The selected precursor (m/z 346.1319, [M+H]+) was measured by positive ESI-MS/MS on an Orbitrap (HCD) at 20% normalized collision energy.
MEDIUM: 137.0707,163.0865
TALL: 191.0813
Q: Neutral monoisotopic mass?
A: 345.1244
Q: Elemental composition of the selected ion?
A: C18H21ClN3O2+
Q: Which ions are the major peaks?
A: 191.0813 C10H11N2O2+; 163.0865 C9H11N2O+; 137.0707 C7H9N2O+
Q: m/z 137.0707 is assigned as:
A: C7H9N2O+
Q: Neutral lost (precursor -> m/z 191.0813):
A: C8H10ClN
Q: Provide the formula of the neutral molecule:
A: C18H20ClN3O2
Q: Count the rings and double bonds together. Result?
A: 10
Q: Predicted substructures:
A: amide, benzene ring, aryl chloride
Q: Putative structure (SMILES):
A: c12cc(=O)n(C(C)C(=O)NCCc3ccc(Cl)cc3)nc1CCC2
